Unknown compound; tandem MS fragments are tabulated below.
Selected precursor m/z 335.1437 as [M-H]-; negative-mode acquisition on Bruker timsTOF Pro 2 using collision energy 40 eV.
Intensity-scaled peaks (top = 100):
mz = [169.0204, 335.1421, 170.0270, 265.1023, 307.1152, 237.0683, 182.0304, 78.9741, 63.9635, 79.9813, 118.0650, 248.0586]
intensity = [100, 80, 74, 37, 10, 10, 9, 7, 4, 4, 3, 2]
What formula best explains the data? C17H24N2O3S
Write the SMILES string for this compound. NS(=O)(=O)c1ccc(CCNC2C3CCOC3C23CCC3)cc1
Structure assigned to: 4-[2-({4-oxaspiro[bicyclo[3.2.0]heptane-6,1'-cyclobutan]-7-yl}amino)ethyl]benzene-1-sulfonamide
